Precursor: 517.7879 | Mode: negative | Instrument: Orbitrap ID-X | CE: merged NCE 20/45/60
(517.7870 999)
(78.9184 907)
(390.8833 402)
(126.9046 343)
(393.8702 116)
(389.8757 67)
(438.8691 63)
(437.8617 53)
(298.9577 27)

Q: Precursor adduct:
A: [M-H]-
Q: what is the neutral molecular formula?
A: C15H8Br2INO2
Q: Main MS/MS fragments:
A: 393.8702 C14H6BrIN-, 390.8833 C15H7Br2NO2-, 389.8757 C15H6Br2NO2-, 126.9046 I-, 78.9184 Br-
Q: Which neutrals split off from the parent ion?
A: I (an iodine radical) to 390.8833, HI (hydrogen iodide) to 389.8757
Q: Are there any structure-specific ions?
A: 126.9046 = iodide, 78.9184 = bromide
Q: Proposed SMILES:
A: O=C1Nc2ccc(I)cc2C1=Cc1cc(Br)c(O)c(Br)c1
